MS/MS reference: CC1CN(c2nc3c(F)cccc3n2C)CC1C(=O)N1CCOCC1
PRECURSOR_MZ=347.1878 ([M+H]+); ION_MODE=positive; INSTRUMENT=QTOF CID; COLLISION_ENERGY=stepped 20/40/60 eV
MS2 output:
347.1897(100%)
260.1206(91%)
245.0959(2%)
244.0891(2%)
242.1097(14%)
232.1252(5%)
227.0859(4%)
226.0787(3%)
216.0949(3%)
215.0986(3%)
201.0821(3%)
192.0575(13%)
178.0782(8%)
CCS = 178.8
